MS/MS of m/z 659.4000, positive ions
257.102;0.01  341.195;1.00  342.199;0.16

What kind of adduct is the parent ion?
[2M+Na]+
If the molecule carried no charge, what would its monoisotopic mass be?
318.2056
Empirical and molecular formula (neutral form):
C17H26N4O2
Fragment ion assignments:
341.195 C17H26N4NaO2+
Proposed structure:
CCC(C)(CC)NC(=O)COc1nn(C)c2nc(C)cc(C)c12
Best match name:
N-(3-methylpentan-3-yl)-2-({1,4,6-trimethyl-1H-pyrazolo[3,4-b]pyridin-3-yl}oxy)acetamide
MS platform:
Bruker timsTOF Pro 2
Which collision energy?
40 eV
Collision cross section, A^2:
258.1
